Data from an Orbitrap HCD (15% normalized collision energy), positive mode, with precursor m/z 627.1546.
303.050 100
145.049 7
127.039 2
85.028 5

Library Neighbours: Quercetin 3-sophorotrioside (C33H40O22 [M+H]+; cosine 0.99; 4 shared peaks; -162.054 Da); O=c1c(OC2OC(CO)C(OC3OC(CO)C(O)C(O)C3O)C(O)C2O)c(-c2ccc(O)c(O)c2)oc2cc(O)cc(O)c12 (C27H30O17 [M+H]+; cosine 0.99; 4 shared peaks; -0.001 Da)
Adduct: [M+H]+
Formula: C27H30O17
Class: Flavonoids / Flavonoid glycosides
Smiles: O=c1c(OC2OC(CO)C(O)C(O)C2OC2OC(CO)C(O)C(O)C2O)c(-c2ccc(O)c(O)c2)oc2cc(O)cc(O)c12
Name: Baimaside
Reported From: Equisetum arvense, Warburgia stuhlmannii, Thevetia peruviana and 13 more
